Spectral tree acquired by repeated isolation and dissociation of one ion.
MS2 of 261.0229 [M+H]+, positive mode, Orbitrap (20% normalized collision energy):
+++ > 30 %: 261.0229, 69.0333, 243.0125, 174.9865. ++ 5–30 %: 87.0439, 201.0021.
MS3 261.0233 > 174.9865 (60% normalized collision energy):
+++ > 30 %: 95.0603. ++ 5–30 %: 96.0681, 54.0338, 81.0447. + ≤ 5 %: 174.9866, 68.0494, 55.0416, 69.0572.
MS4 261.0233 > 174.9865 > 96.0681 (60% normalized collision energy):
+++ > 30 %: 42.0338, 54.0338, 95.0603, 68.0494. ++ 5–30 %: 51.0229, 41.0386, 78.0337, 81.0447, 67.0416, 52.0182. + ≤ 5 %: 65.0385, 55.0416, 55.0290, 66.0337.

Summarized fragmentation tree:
C9H14BrN2O2+ -(C4H6O2)-> C5H8BrN2+ -(Br)-> C5H8N2+
formula: C9H13BrN2O2
smiles: Cc1nn(C(C)CC(=O)O)c(C)c1Br
